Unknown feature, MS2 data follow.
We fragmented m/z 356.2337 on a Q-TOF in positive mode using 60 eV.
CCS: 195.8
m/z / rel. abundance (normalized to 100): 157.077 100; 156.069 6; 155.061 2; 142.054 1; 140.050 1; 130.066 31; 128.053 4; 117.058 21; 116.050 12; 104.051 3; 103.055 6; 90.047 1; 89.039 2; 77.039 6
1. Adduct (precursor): [M+H]+
2. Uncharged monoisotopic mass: 355.2260
3. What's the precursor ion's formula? C21H30N3O2+
4. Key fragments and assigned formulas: 157.077 C10H9N2+, 156.069 C10H8N2+, 117.058 C8H7N+, 103.055 C8H7+, 77.039 C6H5+
5. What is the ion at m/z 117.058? C8H7N+
6. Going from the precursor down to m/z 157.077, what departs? C11H21NO2
7. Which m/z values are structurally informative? 77.039 = phenyl
8. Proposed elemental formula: C21H29N3O2
9. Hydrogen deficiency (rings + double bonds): 9
10. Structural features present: tertiary amine; benzene ring; piperidine; pyrazole
11. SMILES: c1ccc(-n2ccc(CN3CCC(OCC4CCCCO4)CC3)n2)cc1
